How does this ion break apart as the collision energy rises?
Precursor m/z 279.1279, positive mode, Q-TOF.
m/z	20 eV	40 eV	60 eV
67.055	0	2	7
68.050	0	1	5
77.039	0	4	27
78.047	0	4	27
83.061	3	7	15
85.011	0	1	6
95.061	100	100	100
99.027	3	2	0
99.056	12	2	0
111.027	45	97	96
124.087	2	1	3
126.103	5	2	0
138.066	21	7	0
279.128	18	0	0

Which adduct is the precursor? [M+H]+. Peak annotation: 138.066 C6H8N3O+, 111.027 C6H7S+, 99.056 C4H7N2O+, 95.061 C5H7N2+, 83.061 C4H7N2+. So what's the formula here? C13H18N4OS. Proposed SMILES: c1cc(CNC(=O)N(C)Cc2cnn(C)c2)sc1C. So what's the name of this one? 3-methyl-3-[(1-methyl-1H-pyrazol-4-yl)methyl]-1-[(5-methylthiophen-2-yl)methyl]urea.
